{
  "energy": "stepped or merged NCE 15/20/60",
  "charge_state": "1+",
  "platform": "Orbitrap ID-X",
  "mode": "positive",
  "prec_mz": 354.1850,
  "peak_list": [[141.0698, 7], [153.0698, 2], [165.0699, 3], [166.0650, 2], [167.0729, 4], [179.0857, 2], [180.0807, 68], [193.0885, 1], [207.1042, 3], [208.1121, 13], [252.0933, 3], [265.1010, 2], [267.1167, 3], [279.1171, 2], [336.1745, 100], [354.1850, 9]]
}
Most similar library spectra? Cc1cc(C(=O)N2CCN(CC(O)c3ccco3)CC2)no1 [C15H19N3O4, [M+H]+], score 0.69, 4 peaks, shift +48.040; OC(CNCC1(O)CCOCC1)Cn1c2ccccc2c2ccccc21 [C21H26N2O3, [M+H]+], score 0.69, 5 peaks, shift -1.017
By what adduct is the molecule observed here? [M+H]+
State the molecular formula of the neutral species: C25H23NO
For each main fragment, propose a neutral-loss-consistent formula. 336.1745 C25H22N+; 208.1121 C15H14N+; 180.0807 C13H10N+; 167.0729 C12H9N+; 141.0698 C11H9+
Detected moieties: alcohol; secondary amine; benzene ring; pyrrolidine
Best-matching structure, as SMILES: OC(c1ccc2ccccc2c1)(c1ccc2ccccc2c1)C1CCCN1
Assigned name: (R)-DI-2-NAPHTHYLPROLINOL
